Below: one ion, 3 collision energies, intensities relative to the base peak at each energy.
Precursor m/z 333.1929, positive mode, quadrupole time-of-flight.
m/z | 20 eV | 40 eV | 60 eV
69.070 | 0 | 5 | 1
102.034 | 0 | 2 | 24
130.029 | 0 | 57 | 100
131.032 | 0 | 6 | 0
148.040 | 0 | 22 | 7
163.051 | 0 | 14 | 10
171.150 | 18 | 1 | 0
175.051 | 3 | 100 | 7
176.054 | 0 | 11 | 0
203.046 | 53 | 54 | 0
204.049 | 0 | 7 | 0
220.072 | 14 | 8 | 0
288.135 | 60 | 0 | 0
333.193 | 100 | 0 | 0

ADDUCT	[M+H]+
FORMULA	C17H24N4O3
SMILES	CC(C)C(CNC(=O)Cn1[nH]c(=O)c2ccccc2c1=O)N(C)C
